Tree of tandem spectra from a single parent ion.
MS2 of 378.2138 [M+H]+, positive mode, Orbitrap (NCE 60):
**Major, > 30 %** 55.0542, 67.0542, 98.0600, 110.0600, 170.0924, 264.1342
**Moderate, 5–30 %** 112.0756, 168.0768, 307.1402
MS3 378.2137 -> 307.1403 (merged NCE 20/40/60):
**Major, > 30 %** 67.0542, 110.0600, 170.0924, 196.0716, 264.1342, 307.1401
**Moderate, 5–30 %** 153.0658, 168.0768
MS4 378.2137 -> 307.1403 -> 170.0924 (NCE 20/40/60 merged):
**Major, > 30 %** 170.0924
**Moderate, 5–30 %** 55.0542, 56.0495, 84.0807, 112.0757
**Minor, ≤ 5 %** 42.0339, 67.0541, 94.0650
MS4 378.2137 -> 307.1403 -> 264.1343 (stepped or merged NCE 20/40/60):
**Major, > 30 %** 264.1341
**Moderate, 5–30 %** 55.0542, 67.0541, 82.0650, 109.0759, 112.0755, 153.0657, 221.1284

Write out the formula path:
C18H28N5O4+ -(C4H9N)-> C14H19N4O4+ -(C7H7NO2)-> C7H12N3O2+
C18H28N5O4+ -(C4H9N)-> C14H19N4O4+ -(CHNO)-> C13H18N3O3+
formula	C18H27N5O4
smiles	[nH]1nc(C2CCN(C(=O)C3CCN(C(=O)N4CCCC4)CC3)CC2)oc1=O
